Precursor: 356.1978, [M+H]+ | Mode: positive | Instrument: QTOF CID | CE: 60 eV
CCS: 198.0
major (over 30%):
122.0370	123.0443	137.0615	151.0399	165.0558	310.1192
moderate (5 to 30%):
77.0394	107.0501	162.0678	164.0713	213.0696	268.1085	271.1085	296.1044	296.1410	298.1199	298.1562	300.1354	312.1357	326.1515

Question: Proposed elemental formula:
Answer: C20H25N3O3
Question: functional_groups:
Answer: amide; methoxy; benzene ring; pyridine; piperidine
Question: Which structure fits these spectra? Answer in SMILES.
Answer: COc1cc(OC)cc(C(=O)Nc2cnc(N3CCCCC3)c(C)c2)c1
Question: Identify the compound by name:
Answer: 3,5-dimethoxy-N-[5-methyl-6-(piperidin-1-yl)pyridin-3-yl]benzamide
